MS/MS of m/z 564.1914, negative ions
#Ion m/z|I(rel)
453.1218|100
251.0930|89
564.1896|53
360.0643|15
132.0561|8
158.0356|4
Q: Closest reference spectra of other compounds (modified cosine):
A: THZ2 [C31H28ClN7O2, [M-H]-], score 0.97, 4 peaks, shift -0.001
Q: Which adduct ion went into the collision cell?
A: [M-H]-
Q: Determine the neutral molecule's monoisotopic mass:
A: 565.1993
Q: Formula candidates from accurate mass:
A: C31H28ClN7O2 (-1.1 ppm), C17H36FN7O9S2 (-2.3 ppm), C23H35Cl2F2N7OS (+3.2 ppm), C29H33ClN5O3P (-4.0 ppm), C22H34Cl2F5N5O2 (-4.1 ppm); 258 CHNOPSFCl formulas within 5 ppm
Q: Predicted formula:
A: C31H28ClN7O2
Q: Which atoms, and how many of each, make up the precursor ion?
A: C31H27ClN7O2-
Q: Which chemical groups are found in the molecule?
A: amide, tertiary amine, aniline nitrogen, benzene ring, indole, pyrimidine, aryl chloride
Q: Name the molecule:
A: THZ1
Q: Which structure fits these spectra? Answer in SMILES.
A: CN(C)CC=CC(=O)Nc1ccc(C(=O)Nc2cccc(Nc3ncc(Cl)c(-c4c[nH]c5ccccc45)n3)c2)cc1
Q: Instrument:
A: Orbitrap ID-X
Q: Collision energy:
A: NCE 20/30/60 merged
